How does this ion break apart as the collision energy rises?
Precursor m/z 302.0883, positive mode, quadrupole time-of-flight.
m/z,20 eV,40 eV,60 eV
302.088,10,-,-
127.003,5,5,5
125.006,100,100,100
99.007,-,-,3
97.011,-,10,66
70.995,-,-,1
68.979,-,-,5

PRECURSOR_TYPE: [M+H]+
Which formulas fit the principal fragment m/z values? 125.006 C6H5OS+; 97.011 C5H5S+
So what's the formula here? C13H19NO3S2
Write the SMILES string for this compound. Cc1cscc1C(=O)N(C)C1CCCC1S(C)(=O)=O
